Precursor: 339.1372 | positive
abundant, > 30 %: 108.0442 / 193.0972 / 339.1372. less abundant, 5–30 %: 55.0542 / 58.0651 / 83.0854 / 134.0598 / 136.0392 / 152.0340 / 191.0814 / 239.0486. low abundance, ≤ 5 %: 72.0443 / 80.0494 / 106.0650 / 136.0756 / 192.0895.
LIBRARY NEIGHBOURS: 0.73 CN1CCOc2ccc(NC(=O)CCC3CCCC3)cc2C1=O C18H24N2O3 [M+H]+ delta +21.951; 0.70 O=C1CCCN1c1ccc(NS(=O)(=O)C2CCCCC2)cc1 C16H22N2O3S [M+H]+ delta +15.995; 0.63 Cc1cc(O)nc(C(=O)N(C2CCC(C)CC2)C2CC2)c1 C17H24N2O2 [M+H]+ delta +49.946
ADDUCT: [M+H]+
NEUTRAL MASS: 338.1300
CANDIDATE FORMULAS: C16H22N2O4S (-0.3 ppm), C14H16F2N6O2 (-1.1 ppm), C16H19F5O2 (-1.8 ppm), C15H20FN4O2P (-2.6 ppm); 35 CHNOPSFCl formulas within 5 ppm
FORMULA: C16H22N2O4S
FRAGMENTS: 239.0486 C10H11N2O3S+; 193.0972 C10H13N2O2+; 191.0814 C10H11N2O2+; 136.0392 C7H6NO2+; 134.0598 C8H8NO+; 108.0442 C6H6NO+; 58.0651 C3H8N+; 55.0542 C4H7+
SMILES: CN1CCOc2ccc(NS(=O)(=O)C3CCCCC3)cc2C1=O
INSTRUMENT: Orbitrap ID-X
COLLISION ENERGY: NCE 20/30/60 merged
